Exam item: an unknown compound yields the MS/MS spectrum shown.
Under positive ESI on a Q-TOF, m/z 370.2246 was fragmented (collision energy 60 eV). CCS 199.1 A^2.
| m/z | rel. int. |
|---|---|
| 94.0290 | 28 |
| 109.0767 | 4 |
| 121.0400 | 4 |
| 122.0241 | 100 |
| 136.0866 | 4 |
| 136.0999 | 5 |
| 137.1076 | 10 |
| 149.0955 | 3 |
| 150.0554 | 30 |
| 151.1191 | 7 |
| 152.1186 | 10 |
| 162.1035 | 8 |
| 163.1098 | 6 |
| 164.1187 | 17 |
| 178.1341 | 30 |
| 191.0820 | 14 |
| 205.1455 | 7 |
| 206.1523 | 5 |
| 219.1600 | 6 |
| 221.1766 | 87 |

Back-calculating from [M+H]+, 370.2246 - 1.0073 yields a neutral mass of 369.2173 Da.
10 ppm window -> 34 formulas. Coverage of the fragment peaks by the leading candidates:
C17H28FN5O3 -0.8 ppm, 99%
C20H27N5O2 +2.3 ppm, 99%
C15H28ClN9 +4.6 ppm, 71%
C17H31N5O2S -6.8 ppm, 99%
Candidate C20H27N5O2 preferred (+2.3 ppm, RDBE 10); candidates such as C17H28FN5O3 achieve the same coverage only with more heteroatom kinds.
Main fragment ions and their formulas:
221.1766 C12H21N4+, loss of C8H7NO2
191.0820 C10H11N2O2+, loss of C10H17N3
178.1341 C10H16N3+, loss of C10H12N2O2
164.1187 C9H14N3+, loss of C11H14N2O2
150.0554 C8H8NO2+, loss of C12H20N4
122.0241 C6H4NO2+, loss of C14H24N4
94.0290 C5H4NO+, loss of C15H24N4O
Each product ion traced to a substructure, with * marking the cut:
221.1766 *N1CCN(c2cc(C)nc(C(C)C)n2)CC1
150.0554 *C(=O)c1cccnc1OCC
122.0241 *Oc1ncccc1C(*)=O
94.0290 *Oc1ncccc1*
Assigned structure CCOc1ncccc1C(=O)N1CCN(c2cc(C)nc(C(C)C)n2)CC1; molecular formula C20H27N5O2.
